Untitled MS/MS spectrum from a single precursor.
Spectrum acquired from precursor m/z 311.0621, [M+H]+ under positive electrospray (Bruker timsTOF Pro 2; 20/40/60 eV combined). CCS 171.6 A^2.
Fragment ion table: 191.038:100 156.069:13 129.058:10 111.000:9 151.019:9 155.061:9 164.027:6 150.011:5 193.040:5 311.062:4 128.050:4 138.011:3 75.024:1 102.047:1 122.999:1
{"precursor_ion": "C14H16ClN2O2S+", "formula": "C14H15ClN2O2S", "smiles": "O=S(=O)(Cc1ccn(-c2ccc(Cl)cc2)n1)CC1CC1", "name": "1-(4-chlorophenyl)-3-(cyclopropylmethanesulfonylmethyl)-1H-pyrazole"}
